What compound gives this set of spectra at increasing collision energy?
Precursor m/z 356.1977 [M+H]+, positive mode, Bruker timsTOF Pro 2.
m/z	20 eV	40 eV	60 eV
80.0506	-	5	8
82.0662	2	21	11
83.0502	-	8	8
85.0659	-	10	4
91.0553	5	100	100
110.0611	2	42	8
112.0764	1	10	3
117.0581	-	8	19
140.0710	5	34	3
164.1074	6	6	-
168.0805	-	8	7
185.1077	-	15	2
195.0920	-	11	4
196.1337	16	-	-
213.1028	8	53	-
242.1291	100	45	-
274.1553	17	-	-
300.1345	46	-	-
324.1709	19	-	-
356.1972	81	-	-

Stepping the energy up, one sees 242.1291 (C14H16N3O+) lose its lead to 91.0553 (C7H7+).
1. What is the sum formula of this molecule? C20H25N3O3
2. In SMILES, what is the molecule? COC1(c2nc(Cc3ccccc3)no2)CCN(C(=O)CC2CC2)CC1
